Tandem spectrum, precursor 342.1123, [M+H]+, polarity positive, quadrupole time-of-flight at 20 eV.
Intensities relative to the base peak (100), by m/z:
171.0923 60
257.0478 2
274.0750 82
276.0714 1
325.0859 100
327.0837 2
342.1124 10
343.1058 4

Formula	C17H16ClN5O
Smiles	NC(=O)c1cnc(NCc2cccc(Cn3cccn3)c2)c(Cl)c1
